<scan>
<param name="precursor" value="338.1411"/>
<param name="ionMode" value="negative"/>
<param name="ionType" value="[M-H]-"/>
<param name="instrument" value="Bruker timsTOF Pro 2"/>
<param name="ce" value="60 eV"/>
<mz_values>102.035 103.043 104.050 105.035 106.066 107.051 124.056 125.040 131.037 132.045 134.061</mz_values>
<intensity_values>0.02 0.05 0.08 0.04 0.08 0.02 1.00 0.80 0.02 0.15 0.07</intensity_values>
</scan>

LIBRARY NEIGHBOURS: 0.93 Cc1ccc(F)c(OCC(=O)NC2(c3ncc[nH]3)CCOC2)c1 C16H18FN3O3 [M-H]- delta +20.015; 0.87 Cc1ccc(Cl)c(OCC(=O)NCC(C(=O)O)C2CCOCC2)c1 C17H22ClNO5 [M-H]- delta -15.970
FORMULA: C17H22FNO5
FRAGMENTS: 132.045 C8H6NO-; 125.040 C7H6FO-; 124.056 C7H7FN-
RDBE: 7
SMILES: Cc1ccc(F)c(OCC(=O)NCC(C(=O)O)C2CCOCC2)c1
